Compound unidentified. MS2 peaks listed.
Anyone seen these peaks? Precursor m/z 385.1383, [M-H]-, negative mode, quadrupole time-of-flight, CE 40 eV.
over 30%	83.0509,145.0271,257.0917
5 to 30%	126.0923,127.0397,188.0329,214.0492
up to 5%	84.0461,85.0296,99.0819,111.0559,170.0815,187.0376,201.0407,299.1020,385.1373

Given [M-H]-, one obtains M = 385.1383 + 1.0073 = 386.1456 Da.
Mass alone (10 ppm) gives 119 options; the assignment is C18H21F3N2O4, error +0.6 ppm, RDBE 8.
Peak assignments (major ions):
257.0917 C12H12F3N2O-, loss of C6H8O3
214.0492 C10H7F3NO-, loss of C8H13NO3
145.0271 C7H4F3-, loss of C11H16N2O4
127.0397 C6H7O3-, loss of C12H13F3N2O
83.0509 C5H7O-, loss of C13H13F3N2O3
Likely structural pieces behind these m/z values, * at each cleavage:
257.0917 *N1CCN(C(=O)c2ccc(C(F)(F)F)cc2)CC1
145.0271 *c1ccc(C(F)(F)F)cc1
127.0397 *C(=O)CC(C)CC(=O)O
On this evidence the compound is 3-methyl-5-oxo-5-{4-[4-(trifluoromethyl)benzoyl]piperazin-1-yl}pentanoic acid (C18H21F3N2O4), SMILES C(=O)(O)CC(C)CC(=O)N1CCN(C(=O)c2ccc(C(F)(F)F)cc2)CC1.
